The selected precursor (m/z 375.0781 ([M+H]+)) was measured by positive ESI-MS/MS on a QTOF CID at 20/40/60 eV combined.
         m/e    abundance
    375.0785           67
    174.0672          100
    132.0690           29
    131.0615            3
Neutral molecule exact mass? 374.0701. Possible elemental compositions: C7H16F5N6O2PS (-1.3 ppm), C18H16Cl2N4O (+1.9 ppm), C8H19ClF3N4O5P (-6.8 ppm); 176 CHNOPSFCl formulas within 10 ppm. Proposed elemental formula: C18H16Cl2N4O. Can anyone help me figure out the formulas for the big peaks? 132.0690 C8H8N2+. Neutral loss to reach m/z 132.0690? C10H9Cl2N2O. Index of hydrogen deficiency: 12. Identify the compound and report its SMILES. n12ccnc1cc(CNC(=O)N1CCc3cc(Cl)cc(Cl)c3C1)cc2.
